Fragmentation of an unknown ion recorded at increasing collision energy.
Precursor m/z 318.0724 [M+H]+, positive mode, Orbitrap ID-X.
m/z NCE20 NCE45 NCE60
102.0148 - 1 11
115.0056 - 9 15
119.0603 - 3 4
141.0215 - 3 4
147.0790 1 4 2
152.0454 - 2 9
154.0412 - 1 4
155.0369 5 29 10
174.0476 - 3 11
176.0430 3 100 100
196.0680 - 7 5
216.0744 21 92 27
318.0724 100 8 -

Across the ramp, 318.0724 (C12H12ClF3N5+) is the base peak at the low end and 176.0430 (C6H5F3N3+) at the high end.
Which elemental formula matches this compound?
C12H11ClF3N5
Structure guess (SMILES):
FC(F)(F)c1cc(N2CC(Cn3cc(Cl)cn3)C2)ncn1
